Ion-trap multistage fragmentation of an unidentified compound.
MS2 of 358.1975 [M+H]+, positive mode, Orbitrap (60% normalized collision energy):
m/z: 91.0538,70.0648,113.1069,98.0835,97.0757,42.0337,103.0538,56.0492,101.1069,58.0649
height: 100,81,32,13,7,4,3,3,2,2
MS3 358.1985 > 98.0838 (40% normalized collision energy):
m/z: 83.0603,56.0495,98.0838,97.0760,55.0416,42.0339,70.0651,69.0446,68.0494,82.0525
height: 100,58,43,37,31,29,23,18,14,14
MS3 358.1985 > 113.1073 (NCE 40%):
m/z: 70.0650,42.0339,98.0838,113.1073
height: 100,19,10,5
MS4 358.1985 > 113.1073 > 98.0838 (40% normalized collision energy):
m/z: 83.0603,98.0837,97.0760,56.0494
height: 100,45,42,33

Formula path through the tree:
C17H24N7O2+ -(C12H14N5O2)-> C5H10N2+
C17H24N7O2+ -(C11H11N5O2)-> C6H13N2+ -(CH3)-> C5H10N2+
Molecular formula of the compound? C17H23N7O2
Report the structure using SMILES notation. CN1CCN(CC(=O)Nc2c(C(N)=O)nnn2Cc2ccccc2)CC1
